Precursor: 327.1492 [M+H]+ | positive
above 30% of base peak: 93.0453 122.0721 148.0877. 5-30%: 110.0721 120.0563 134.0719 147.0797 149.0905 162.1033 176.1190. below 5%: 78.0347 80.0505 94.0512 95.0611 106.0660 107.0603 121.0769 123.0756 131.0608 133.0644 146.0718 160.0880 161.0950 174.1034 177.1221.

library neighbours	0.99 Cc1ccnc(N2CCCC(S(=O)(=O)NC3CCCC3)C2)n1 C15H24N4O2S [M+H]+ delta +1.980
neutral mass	326.1413
candidate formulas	C14H28ClO4P (+1.7 ppm), C14H22N4O3S (+2.0 ppm), C9H17F3N8O2 (-2.2 ppm), C9H20F2N8OS (-9.1 ppm); 43 CHNOPSFCl formulas within 10 ppm
formula	C14H22N4O3S
fragments	148.0877 C8H10N3+; 122.0721 C6H8N3+; 93.0453 C5H5N2+
smiles	C1COCCN1S(=O)(=O)C1CCCN(c2nccc(C)n2)C1
instrument	Bruker timsTOF Pro 2
collision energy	60 eV
ccs	169.9
